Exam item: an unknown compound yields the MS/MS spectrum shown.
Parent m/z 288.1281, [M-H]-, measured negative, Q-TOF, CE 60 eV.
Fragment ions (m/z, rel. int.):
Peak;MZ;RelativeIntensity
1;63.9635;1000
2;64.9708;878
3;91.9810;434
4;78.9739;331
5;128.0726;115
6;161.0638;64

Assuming [M-H]-, subtracting the adduct gives 288.1281 + 1.0073 = 289.1354 Da for the neutral.
At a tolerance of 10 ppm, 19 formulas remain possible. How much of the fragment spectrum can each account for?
C12H21FN3O2P -0.6 ppm, 33%
C13H21ClFN3O -1.2 ppm, 12%
C13H23NO4S +2.1 ppm, 100%
C6H18ClF2N9 +4.2 ppm, 12%
C9H22F2N3O3P -4.5 ppm, 22%
For C13H23NO4S, m/z 63.9635 corresponds to O2S-; C12H21FN3O2P offers no such fragment.
The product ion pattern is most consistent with C13H23NO4S (mass error +2.1 ppm, RDBE 3).
Product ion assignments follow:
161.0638 C7H13O2S-, loss of C6H9NO2
128.0726 C6H10NO2-, loss of C7H12O2S
91.9810 CH2NO2S-, loss of C12H20O2
78.9739 HNO2S-, loss of C13H21O2
64.9708 HO2S-, loss of C13H21NO2
63.9635 O2S-, loss of C13H22NO2
Product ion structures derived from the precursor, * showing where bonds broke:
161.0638 *S(=O)(=O)CC1CCCCC1
128.0726 *N1CC(C)C(C(=O)O)C1
So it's CC1CN(S(=O)(=O)CC2CCCCC2)CC1C(=O)O, which fits C13H23NO4S.
